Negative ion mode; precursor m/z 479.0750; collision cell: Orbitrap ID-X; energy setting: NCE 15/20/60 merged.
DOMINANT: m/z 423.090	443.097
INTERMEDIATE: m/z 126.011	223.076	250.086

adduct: [M+Cl]-
neutral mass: 444.1052
formula: C23H19ClF2N2O3
neutral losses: ClH (hydrogen chloride) to 443.097
class: Benzoyl derivatives
groups: amide; benzene ring; piperidine; furan; aryl chloride
smiles: N1(C(=O)c2cccc(-c3ccco3)c2)CC(C(=O)Nc2ccc(Cl)cc2)CC(F)(F)C1
